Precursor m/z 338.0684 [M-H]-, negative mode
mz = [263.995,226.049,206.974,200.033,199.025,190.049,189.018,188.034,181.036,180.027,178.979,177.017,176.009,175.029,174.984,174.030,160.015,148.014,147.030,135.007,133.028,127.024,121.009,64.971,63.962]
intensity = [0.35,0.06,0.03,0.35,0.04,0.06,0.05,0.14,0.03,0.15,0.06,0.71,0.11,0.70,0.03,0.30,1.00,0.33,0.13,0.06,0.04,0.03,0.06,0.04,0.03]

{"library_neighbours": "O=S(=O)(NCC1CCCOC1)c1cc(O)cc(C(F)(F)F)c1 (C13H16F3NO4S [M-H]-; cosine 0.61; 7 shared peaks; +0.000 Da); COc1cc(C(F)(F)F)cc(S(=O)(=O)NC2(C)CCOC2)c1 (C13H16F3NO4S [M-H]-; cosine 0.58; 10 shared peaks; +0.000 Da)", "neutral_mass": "339.0752", "formula": "C13H16F3NO4S", "rdbe": "5", "groups": "methoxy; sulfonamide; benzene ring; trifluoromethyl", "smiles": "COc1cc(C(F)(F)F)cc(S(=O)(=O)NC2CCCOC2)c1", "instrument": "Bruker timsTOF Pro 2", "collision_energy": "60 eV", "ccs": "172.1"}
